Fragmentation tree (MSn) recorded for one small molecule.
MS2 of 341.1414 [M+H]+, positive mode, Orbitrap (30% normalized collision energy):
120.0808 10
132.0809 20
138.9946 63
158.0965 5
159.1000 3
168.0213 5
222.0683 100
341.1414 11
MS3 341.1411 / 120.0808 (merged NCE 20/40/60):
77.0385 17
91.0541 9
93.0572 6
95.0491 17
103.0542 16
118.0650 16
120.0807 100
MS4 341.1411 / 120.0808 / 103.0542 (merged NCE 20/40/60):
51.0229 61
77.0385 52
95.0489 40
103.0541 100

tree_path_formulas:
C20H22ClN2O+, minus C12H12ClNO gives C8H10N+, minus H3N gives C8H7+
Question: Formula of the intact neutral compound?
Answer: C20H21ClN2O
Question: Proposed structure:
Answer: O=C(c1cccc(Cl)c1)N1CCC(N2CCc3ccccc32)CC1
Question: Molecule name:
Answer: 1-[1-(3-CHLOROBENZOYL)PIPERIDIN-4-YL]-2,3-DIHYDRO-1H-INDOLE
